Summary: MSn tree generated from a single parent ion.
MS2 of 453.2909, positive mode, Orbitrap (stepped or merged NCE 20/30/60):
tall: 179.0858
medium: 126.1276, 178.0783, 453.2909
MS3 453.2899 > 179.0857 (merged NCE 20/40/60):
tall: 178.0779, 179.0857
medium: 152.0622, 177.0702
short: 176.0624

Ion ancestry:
C31H37N2O+ -(C17H26N2O)-> C14H11+
Precursor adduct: [M+H]+
Molecular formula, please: C31H36N2O
Connectivity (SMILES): Cc1cc(C)c(NC(=O)N(Cc2ccc3c(c2)Cc2ccccc2-3)C2CCCCCC2)c(C)c1
